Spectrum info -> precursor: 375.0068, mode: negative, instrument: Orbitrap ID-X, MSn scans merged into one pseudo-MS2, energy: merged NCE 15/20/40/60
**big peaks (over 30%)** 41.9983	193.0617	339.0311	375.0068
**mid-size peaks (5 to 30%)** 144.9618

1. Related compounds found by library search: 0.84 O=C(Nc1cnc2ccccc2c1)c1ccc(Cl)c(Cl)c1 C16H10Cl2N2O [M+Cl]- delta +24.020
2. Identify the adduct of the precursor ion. [M+Cl]-
3. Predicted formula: C15H14Cl2N2O3
4. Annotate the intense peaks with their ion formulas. 339.0311 C15H13Cl2N2O3-; 193.0617 C9H9N2O3-; 144.9618 C6H3Cl2-; 41.9983 CNO-
5. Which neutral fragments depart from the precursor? ClH (hydrogen chloride) to 339.0311
6. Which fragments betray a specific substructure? 41.9983 = cyanate
7. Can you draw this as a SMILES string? c1coc(C(=O)NCCCNC(=O)c2cc(Cl)ccc2Cl)c1
